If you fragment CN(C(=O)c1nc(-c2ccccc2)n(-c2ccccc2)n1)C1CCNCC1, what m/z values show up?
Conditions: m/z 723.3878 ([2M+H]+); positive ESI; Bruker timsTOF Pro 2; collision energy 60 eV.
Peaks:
84.0819:6[C5H10N+] 248.0821:15[C15H10N3O+] 261.1147:4[C16H13N4+] 279.1251:100[C16H15N4O+] 331.1567:15[C20H19N4O+] 362.1998:21[C21H24N5O+]
CCS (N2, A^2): 285.2
